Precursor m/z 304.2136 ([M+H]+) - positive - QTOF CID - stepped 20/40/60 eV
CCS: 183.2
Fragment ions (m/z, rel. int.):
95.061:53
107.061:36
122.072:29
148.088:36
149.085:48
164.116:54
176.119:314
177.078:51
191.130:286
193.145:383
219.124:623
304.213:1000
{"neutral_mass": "303.2059", "precursor_ion": "C16H26N5O+", "fragments": "219.124 C11H15N4O+; 193.145 C10H17N4+; 191.130 C10H15N4+; 177.078 C8H9N4O+; 176.119 C10H14N3+; 148.088 C8H10N3+; 107.061 C6H7N2+; 95.061 C5H7N2+", "formula": "C16H25N5O", "rdbe": "7", "groups": "aniline nitrogen; urea; pyrrolidine; pyrimidine", "smiles": "Cc1cc(CNC(=O)NC2CC2(C)C)nc(N2CCCC2)n1"}
